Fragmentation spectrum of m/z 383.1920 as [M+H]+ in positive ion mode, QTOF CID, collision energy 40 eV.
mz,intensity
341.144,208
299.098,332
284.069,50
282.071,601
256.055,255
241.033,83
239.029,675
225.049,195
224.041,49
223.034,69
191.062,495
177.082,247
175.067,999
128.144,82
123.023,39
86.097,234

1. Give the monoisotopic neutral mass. 382.1839
2. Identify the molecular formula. C18H27FN4O2S
3. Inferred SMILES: Cc1cnn(-c2ccc(S(=O)(=O)NCCN(C(C)C)C(C)C)cc2F)c1
